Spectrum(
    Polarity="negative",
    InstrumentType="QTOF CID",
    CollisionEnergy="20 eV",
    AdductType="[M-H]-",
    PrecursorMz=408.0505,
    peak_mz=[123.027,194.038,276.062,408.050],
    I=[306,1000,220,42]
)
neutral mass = 409.0573
formula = C19H20ClNO3S2
fragments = 123.027 C7H7S-
rdbe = 10
smiles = Cc1ccc(SCCNC(=O)C2(S(=O)(=O)c3ccc(Cl)cc3)CC2)cc1
